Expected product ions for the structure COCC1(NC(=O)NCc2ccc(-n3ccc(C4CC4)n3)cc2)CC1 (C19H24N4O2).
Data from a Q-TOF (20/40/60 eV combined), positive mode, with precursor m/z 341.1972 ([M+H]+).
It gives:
strong (>30%): 197.1079 [C13H13N2+] 240.1138 [C14H14N3O+]
medium (5-30%): 102.0919 [C5H12NO+] 130.0657 157.0788 169.0841 170.0969 185.1078 [C12H13N2+] 212.0827 [C12H10N3O+] 341.1982 [C19H25N4O2+]
weak (<5%): 70.0663 [C4H8N+] 182.0843 [C12H10N2+]
Ion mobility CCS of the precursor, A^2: 188.8
